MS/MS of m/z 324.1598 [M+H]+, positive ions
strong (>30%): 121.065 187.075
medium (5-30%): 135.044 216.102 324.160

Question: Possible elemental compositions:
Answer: C12H23ClFN5O2 (+0.3 ppm), C20H21NO3 (+1.2 ppm), C12H22F5NO3 (+1.7 ppm); 16 CHNOPSFCl formulas within 5 ppm
Question: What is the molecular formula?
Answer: C20H21NO3
Question: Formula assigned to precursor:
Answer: C20H22NO3+
Question: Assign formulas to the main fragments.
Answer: 187.075 C12H11O2+, 135.044 C8H7O2+, 121.065 C8H9O+
Question: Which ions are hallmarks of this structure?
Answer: 121.065 = methoxybenzyl
Question: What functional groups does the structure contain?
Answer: amide, methoxy, benzene ring, furan
Question: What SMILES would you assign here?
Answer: c1cc(OC)ccc1CNC(=O)c1oc2c(C)c(C)ccc2c1C
Question: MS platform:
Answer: Orbitrap ID-X
Question: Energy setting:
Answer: NCE 20%
